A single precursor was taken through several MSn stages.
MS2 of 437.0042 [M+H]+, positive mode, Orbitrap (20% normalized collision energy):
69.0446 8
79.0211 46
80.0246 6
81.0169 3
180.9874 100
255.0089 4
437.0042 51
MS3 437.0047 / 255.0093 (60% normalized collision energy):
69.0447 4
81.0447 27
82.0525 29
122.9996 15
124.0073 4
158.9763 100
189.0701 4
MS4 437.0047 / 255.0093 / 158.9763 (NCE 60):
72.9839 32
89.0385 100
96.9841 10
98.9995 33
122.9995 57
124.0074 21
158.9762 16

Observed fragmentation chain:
C20H16Cl3N2OS+, minus C9H7ClS gives C11H9Cl2N2O+, minus C4H4N2O gives C7H5Cl2+
{"formula": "C20H15Cl3N2OS", "class": "Organoheterocyclic compounds > Benzothiophenes > 1-benzothiophenes", "name": "Sertaconazole", "smiles": "Clc1ccc(C(Cn2ccnc2)OCc2csc3c(Cl)cccc23)c(Cl)c1"}
